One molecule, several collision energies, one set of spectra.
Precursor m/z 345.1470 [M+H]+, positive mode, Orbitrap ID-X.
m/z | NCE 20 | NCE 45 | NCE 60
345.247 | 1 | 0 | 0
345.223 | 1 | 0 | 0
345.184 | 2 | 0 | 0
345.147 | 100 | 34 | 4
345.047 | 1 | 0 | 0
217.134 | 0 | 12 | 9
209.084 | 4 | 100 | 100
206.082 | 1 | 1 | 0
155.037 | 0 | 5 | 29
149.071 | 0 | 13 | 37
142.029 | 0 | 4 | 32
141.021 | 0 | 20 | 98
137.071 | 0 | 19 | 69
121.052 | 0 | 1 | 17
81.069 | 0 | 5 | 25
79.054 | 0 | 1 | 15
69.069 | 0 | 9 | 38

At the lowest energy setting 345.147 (C18H22ClN4O+) is the base peak; at the highest, 209.084 (C11H14ClN2+) is.
Question: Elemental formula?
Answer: C18H21ClN4O
Question: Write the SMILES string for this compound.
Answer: O=c1ccc(C2CC2)nn1CC1CCN(c2ccncc2Cl)CC1
Question: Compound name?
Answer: 2-{[1-(3-chloropyridin-4-yl)piperidin-4-yl]methyl}-6-cyclopropyl-2,3-dihydropyridazin-3-one
